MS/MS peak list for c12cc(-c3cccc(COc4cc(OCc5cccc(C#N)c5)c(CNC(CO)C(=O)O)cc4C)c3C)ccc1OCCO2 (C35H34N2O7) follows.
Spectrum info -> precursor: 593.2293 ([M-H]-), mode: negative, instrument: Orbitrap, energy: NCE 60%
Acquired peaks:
72.0087 17
116.0503 5
135.0448 100
148.0398 6
